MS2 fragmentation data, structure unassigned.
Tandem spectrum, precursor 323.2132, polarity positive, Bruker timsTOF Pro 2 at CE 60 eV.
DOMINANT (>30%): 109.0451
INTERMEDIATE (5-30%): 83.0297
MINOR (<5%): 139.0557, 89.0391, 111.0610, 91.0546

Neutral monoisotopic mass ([M+H]+): 323.2132 - 1.0073 = 322.2059 Da
Entry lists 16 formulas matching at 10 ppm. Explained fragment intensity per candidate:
C18H27FN2O2 +0.8 ppm, 100%
C11H27FN8S -1.3 ppm, 19%
C16H26F4N2 +8.4 ppm, 19%
C14H23FN8 +9.2 ppm, 97%
Since C18H27FN2O2 explains more fragment intensity than any rival, it was chosen (+0.8 ppm, RDBE 6).
My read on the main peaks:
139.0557 C8H8FO+, loss of C10H20N2O
109.0451 C7H6F+, loss of C11H22N2O2; fluorobenzyl
83.0297 C5H4F+, loss of C13H24N2O2
Annotated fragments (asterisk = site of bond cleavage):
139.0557 *Cc1cc(F)ccc1OC
109.0451 *Cc1cc(F)ccc1*
We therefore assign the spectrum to COc1ccc(F)cc1CNC1CCN(C(=O)C(C)(C)C)CC1, a compound of formula C18H27FN2O2.
